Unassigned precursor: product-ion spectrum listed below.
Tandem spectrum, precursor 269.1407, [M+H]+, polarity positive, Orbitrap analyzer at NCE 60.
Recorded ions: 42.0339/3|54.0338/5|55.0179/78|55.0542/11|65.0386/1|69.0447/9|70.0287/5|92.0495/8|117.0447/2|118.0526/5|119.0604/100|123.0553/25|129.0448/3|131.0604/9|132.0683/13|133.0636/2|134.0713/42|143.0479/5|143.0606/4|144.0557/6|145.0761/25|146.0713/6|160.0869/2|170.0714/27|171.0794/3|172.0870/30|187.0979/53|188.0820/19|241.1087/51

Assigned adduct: [M+H]+. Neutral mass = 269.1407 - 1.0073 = 268.1334 Da.
9 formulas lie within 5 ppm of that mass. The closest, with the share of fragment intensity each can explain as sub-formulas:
C12H17FN4O2 -0.5 ppm, 63%
C13H21N2O2P -2.4 ppm, 54%
C14H21ClN2O -3.0 ppm, 48%
C15H16N4O +3.8 ppm, 100%
Fragment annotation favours C15H16N4O, with a +3.8 ppm error and RDBE of 10.
Subformula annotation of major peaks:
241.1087 C13H13N4O+, loss of ethylene (C2H4)
187.0979 C10H11N4+, loss of C5H6O
145.0761 C9H9N2+, loss of C6H8N2O
123.0553 C6H7N2O+, loss of C9H10N2
119.0604 C7H7N2+, loss of C8H10N2O
Suggested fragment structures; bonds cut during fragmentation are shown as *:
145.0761 *CCn1cnc2ccccc21
123.0553 *c1noc(C2CCC2)n1
119.0604 *n1cnc2ccccc21
The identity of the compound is n1cn(CCc2noc(C3CCC3)n2)c2ccccc12, formula C15H16N4O.
